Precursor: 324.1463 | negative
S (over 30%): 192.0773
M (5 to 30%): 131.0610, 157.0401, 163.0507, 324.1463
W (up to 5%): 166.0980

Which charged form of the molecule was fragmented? [M-H]-
exact_mass_neutral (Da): 325.1539
What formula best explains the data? C17H19N5O2
Which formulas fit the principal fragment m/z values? 192.0773 C9H10N3O2-, 157.0401 C9H5N2O-, 131.0610 C8H7N2-
Which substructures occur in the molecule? amide; benzene ring; pyrazole
So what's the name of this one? 2-(1H-indazol-6-yl)-N-[5-(oxan-4-yl)-1H-pyrazol-3-yl]acetamide
Inferred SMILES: O=C(Cc1ccc2cn[nH]c2c1)Nc1cc(C2CCOCC2)[nH]n1
Instrument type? Orbitrap ID-X
Energy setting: NCE 30%
